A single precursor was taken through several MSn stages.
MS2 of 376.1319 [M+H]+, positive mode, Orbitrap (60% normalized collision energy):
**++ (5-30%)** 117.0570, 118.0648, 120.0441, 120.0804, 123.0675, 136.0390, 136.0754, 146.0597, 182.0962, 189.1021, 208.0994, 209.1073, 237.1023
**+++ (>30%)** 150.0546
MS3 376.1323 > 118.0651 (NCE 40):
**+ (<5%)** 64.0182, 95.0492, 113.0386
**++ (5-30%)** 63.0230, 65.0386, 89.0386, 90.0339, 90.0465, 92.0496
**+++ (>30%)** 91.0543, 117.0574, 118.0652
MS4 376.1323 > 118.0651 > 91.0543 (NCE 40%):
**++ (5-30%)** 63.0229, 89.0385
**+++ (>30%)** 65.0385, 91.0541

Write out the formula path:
C18H22N3O4S+ -(C10H14N2O4S)-> C8H8N+ -(CHN)-> C7H7+
1. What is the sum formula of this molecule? C18H21N3O4S
2. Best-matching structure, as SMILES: C(=O)(Cc1ccc(OC)cn1)N1CCc2ccc(S(=O)(=O)NCC)cc21
